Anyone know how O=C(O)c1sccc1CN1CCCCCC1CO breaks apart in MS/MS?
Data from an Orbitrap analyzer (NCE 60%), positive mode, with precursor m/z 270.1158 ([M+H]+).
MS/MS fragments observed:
mz,intensity,formula
44.049,4,C2H6N+
44.979,3,
55.054,3,C4H7+
67.054,2,C5H7+
85.010,57,C4H5S+
97.010,10,C5H5S+
112.112,5,C7H14N+
113.005,6,C5H5OS+
130.122,7,C7H16NO+
138.984,8,C6H3O2S+
141.000,100,C6H5O2S+
